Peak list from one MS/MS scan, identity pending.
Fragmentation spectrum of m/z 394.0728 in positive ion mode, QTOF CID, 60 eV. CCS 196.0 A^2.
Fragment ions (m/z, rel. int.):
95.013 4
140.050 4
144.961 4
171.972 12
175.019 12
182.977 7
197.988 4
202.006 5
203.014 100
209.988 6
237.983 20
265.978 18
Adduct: [M+H]+
Formula: C18H17Cl2N3O3
Groups: amide; benzene ring; pyridine; aryl chloride
Name: N-cyclopropyl-2-{1-[6-(2,3-dichlorophenoxy)pyridin-3-yl]-N-methylformamido}acetamide
Smiles: CN(CC(=O)NC1CC1)C(=O)c1ccc(Oc2cccc(Cl)c2Cl)nc1
